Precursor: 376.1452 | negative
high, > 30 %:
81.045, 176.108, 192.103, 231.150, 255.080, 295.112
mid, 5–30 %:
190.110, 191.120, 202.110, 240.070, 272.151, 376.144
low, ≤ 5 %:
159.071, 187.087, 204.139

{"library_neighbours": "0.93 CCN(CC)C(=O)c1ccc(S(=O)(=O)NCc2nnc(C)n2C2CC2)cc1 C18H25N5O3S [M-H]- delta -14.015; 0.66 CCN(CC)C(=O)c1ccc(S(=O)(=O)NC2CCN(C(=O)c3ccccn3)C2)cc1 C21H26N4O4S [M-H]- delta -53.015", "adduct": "[M-H]-", "neutral_mass": "377.1522", "candidate_formulas": "C17H23N5O3S (+0.8 ppm), C20H19F4N3 (+2.6 ppm), C14H27N5O3S2 (-8.1 ppm), C14H19N9O4 (-9.3 ppm); 93 CHNOPSFCl formulas within 10 ppm", "formula": "C17H23N5O3S", "smiles": "CCN(CC)C(=O)c1ccc(S(=O)(=O)NCc2nncn2C2CC2)cc1", "name": "4-{[(4-cyclopropyl-4H-1,2,4-triazol-3-yl)methyl]sulfamoyl}-N,N-diethylbenzamide", "instrument": "Bruker timsTOF Pro 2", "collision_energy": "40 eV", "ccs": "205.6"}
